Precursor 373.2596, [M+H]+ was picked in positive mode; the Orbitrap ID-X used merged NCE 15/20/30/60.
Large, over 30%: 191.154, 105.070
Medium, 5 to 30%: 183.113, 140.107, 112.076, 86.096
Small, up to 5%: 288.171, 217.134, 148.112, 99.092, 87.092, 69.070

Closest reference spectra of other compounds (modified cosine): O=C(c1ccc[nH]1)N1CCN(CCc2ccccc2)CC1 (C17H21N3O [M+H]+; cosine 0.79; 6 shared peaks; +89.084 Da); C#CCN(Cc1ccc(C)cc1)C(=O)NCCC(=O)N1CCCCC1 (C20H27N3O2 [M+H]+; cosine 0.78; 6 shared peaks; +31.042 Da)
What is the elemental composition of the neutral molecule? C21H32N4O2
SMILES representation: N1(C(=O)NCCC(=O)N2CCCCC2)CCN(CCc2ccccc2)CC1
